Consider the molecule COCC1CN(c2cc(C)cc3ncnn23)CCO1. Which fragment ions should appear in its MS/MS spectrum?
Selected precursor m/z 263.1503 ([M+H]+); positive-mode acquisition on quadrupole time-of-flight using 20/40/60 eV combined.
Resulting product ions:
78.0344 2 C5H4N+
105.0452 4
107.0610 3
132.0564 10 C7H6N3+
133.0667 4
134.0718 3 C7H8N3+
147.0792 2
161.0826 15 C8H9N4+
173.0826 4 C9H9N4+
175.0981 10 C9H11N4+
187.0979 4 C10H11N4+
263.1517 100 C13H19N4O2+
